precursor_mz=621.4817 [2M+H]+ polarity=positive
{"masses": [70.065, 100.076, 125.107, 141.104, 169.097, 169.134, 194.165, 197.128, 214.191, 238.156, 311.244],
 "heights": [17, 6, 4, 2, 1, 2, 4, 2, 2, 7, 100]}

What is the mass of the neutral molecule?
310.2369
Suggest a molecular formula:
C16H30N4O2
Annotated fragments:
311.244 C16H31N4O2+, 238.156 C12H20N3O2+, 70.065 C4H8N+
Structural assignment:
CCN(CC)C(=O)N1CCCC(CNC(=O)C2CCCN2)C1
Which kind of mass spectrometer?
Bruker timsTOF Pro 2
Energy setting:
stepped 20/40/60 eV
CCS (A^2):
244.9
